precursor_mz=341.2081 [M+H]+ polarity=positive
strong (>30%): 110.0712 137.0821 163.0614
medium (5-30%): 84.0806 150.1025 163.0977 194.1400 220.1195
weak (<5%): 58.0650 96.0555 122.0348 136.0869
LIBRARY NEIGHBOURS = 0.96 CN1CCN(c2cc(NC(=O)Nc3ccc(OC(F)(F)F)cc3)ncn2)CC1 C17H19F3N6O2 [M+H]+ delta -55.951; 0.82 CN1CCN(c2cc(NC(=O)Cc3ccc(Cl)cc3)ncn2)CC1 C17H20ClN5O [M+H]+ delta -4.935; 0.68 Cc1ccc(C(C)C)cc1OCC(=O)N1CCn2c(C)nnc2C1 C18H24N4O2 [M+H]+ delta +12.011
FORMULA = C18H24N6O
FRAGMENTS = 220.1195 C10H14N5O+; 163.0614 C7H7N4O+; 137.0821 C6H9N4+
RDBE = 10
SMILES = CCc1ccccc1NC(=O)Nc1cc(N2CCN(C)CC2)ncn1
INSTRUMENT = Orbitrap ID-X
COLLISION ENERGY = NCE 60
